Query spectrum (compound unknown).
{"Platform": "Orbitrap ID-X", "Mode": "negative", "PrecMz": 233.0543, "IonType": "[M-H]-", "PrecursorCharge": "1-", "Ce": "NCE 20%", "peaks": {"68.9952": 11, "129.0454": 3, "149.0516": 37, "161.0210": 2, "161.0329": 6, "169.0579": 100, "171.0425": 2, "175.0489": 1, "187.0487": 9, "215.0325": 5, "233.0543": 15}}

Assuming [M-H]-, what neutral mass results? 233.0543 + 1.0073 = 234.0616 Da.
Mass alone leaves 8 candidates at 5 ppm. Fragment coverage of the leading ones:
C9H9F3N2O2 -0.2 ppm, 95%
C10H13F2O2P -2.3 ppm, 88%
C12H8F2N2O +4.7 ppm, 81%
For C9H9F3N2O2, m/z 68.9952 corresponds to CF3-; C10H13F2O2P offers no such fragment.
Most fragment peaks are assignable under C9H9F3N2O2, so it is kept (-0.2 ppm, RDBE 5).
Main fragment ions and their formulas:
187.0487 C8H6F3N2-, loss of formic acid (or H2O + CO) (CH2O2)
169.0579 C8H7F2N2-, loss of CHFO2
161.0329 C6H4F3N2-, loss of C3H4O2
149.0516 C8H6FN2-, loss of CH2F2O2
68.9952 CF3-, loss of C8H8N2O2
The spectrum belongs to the C9H9F3N2O2 compound n1(CC(=O)O)nc(C(F)(F)F)c2c1CCC2.
Heads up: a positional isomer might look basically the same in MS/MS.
